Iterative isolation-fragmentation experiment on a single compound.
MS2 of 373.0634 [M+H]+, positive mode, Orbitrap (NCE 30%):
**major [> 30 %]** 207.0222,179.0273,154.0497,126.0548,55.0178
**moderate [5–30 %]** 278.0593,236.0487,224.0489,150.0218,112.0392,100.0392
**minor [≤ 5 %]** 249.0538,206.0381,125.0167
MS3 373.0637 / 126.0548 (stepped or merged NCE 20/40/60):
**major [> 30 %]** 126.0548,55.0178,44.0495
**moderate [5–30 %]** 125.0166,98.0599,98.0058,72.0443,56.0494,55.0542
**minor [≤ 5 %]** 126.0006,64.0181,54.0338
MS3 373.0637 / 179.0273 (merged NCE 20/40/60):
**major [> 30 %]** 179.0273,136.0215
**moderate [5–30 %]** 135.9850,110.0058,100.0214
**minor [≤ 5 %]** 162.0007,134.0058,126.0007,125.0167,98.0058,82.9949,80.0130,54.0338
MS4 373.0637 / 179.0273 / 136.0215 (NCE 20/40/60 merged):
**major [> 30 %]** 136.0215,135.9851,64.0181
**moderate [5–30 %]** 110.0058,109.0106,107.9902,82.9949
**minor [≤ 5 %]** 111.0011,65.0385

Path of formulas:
C13H17N4O5S2+, minus C7H9N3O3S2 gives C6H8NO2+
C13H17N4O5S2+, minus C5H10N2O4S gives C8H7N2OS+, minus CHNO gives C7H6NS+
formula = C13H16N4O5S2
smiles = CS(=O)(=O)NC(=O)CCNC(=O)CCc1nc(-c2ccsc2)no1
